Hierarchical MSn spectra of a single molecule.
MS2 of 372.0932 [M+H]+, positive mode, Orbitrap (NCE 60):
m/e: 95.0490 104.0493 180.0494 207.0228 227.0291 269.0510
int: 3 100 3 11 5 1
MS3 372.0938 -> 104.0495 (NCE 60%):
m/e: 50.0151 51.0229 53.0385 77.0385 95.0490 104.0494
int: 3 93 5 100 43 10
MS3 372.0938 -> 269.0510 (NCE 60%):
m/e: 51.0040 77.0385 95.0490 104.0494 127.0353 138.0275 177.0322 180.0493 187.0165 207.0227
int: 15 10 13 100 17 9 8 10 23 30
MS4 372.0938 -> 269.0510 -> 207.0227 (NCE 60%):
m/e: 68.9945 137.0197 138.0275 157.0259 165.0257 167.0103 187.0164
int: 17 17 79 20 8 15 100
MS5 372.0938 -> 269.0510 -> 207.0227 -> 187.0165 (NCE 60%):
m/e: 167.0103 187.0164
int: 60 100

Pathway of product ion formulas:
C17H12F6N3+ -(C10H6F6N2)-> C7H6N+
C17H12F6N3+ -(C7H5N)-> C10H7F6N2+
Q: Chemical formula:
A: C17H11F6N3
Q: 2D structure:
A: FC(F)(F)C1(C(F)(F)F)N=C(c2ccccc2)NC(c2ccccc2)=N1
